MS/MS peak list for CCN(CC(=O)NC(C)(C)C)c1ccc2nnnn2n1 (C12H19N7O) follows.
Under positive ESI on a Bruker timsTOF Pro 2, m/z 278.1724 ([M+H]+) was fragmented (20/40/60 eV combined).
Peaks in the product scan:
    66.0339  0.03
    68.0499  0.02
    79.0292  0.14
    81.0450  0.12
    93.0452  0.21
    94.0652  0.05
    96.0811  0.04
    107.0607  0.06
    109.0766  0.03
    121.0393  0.02
    121.0762  0.07
    123.0918  0.03
    138.0668  0.02
    138.1030  0.03
    139.0868  0.04
    149.0577  0.02
    166.0979  0.42
    222.1106  0.10
    222.1605  0.16
    278.1731  1.00
Collision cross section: 170.8
